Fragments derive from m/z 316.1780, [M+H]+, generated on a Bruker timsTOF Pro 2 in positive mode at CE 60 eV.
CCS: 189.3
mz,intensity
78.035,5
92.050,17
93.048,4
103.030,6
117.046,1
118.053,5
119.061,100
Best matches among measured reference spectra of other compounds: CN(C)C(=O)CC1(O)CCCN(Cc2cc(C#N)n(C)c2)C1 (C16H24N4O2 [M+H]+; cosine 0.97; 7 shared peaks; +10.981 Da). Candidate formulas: C10H23F2N5O4 (-3.4 ppm), C16H21N5O2 (+3.8 ppm), C13H25ClF3N3 (+5.8 ppm); 22 CHNOPSFCl formulas within 10 ppm. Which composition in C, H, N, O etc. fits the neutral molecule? C16H21N5O2. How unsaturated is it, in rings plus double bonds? 9. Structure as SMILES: Cc1noc(C2CC(O)C(CNCc3cc(C#N)n(C)c3)C2)n1.
